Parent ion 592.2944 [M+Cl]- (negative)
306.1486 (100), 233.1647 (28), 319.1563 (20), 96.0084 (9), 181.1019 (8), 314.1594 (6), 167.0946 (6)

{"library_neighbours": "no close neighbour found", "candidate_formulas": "C34H43N3O4 (-0.6 ppm), C32H48NO5P (-3.6 ppm), C37H45ClFN (+4.6 ppm), C28H45F2N3O6 (-4.7 ppm); 93 CHNOPSFCl formulas within 5 ppm", "formula": "C34H43N3O4", "fragments": "181.1019 C14H13-, 96.0084 C4H2NO2-", "smiles": "Cc1cc(CCCC(CC(=O)NO)C(=O)NC(C(=O)NC(C)c2ccccc2)C(C)(C)C)ccc1-c1ccccc1", "instrument": "Orbitrap ID-X", "collision_energy": "NCE 60"}
